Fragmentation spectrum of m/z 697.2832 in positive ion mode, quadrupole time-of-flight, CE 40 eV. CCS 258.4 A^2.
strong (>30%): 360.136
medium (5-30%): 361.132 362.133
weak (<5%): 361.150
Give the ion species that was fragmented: [2M+Na]+
Formula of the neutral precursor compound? C16H23N3O3S
